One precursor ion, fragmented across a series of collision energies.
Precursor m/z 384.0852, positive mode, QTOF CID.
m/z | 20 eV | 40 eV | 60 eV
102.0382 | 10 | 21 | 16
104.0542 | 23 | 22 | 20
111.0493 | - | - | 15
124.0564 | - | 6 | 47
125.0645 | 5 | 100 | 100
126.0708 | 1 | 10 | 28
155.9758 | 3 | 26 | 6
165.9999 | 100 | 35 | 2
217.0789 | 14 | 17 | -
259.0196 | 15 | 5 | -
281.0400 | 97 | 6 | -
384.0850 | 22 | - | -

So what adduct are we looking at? [M+H]+. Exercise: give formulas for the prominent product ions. 281.0400 C12H10FN2O3S+, 165.9999 C4H8NO2S2+, 155.9758 C5H2NO3S+, 124.0564 C7H7FN+, 104.0542 C4H10NS+, 102.0382 C4H8NS+. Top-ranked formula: C16H18FN3O3S2. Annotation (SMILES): Cc1ccc(F)cc1NC(=O)c1cc(S(=O)(=O)N2CCSCC2)c[nH]1.
